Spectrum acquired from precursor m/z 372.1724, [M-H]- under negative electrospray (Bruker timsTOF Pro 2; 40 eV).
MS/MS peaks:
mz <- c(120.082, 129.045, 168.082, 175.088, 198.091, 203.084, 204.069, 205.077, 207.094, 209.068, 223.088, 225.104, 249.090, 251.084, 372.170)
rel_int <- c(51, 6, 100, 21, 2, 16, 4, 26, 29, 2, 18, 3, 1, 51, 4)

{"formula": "C23H23N3O2", "smiles": "CCc1ccccc1NC(=O)CNC(=O)c1ccc(-c2ccccc2)nc1C"}
